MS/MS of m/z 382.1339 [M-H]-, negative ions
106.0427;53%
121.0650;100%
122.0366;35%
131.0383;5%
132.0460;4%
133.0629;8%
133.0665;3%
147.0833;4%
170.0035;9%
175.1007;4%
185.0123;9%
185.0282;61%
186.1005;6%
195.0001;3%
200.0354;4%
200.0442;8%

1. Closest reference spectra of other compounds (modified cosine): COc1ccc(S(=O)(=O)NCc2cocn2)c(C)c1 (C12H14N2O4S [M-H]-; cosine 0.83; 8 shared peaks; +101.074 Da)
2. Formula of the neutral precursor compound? C18H25NO6S
3. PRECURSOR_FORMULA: C18H24NO6S-
4. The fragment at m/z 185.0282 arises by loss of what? C10H15NO3
5. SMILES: COc1ccc(S(=O)(=O)NC2C3CCCOC3C2(C)C)c(CC(=O)O)c1
6. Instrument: Bruker timsTOF Pro 2
7. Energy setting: 60 eV
8. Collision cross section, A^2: 186.5
